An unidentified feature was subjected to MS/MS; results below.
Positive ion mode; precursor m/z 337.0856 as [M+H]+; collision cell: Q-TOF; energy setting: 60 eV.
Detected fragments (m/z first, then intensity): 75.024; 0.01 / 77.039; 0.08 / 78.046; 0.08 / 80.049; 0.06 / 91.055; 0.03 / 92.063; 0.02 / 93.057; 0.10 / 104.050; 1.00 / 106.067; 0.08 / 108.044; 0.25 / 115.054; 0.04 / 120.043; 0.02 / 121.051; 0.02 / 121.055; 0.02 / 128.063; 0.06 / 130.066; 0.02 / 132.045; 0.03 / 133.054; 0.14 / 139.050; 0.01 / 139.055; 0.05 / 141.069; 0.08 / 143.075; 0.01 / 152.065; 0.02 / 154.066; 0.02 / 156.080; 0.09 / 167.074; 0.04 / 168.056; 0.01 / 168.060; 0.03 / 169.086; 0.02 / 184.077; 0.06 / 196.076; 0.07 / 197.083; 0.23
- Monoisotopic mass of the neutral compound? 336.0780
- Diagnostic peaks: 77.039 = phenyl
- Give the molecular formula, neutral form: C15H16N2O5S
- From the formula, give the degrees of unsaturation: 9
- Functional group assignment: amide, methoxy, sulfonamide, benzene ring
- Annotated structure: N(C(=O)COC)c1ccc(Oc2ccc(S(N)(=O)=O)cc2)cc1
